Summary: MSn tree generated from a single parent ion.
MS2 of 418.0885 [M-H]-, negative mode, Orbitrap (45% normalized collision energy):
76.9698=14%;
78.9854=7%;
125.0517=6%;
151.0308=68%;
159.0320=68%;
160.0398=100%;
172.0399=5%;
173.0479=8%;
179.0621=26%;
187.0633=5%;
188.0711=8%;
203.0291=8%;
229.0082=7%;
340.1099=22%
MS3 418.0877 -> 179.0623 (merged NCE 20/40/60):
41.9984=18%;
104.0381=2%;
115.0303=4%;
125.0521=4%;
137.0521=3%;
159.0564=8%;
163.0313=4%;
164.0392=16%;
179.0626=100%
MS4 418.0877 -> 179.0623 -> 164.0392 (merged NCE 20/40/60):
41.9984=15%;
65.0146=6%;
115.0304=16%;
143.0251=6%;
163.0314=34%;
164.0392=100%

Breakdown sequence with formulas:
C19H17FN3O5S- -(C10H9NO4S)-> C9H8FN2O- -(CH3)-> C8H5FN2O-
formula: C19H18FN3O5S
smiles: Cc1ccc2c(c1)C(=O)N(C(C)C(=O)Nc1ccc(F)c(NS(C)(=O)=O)c1)C2=O
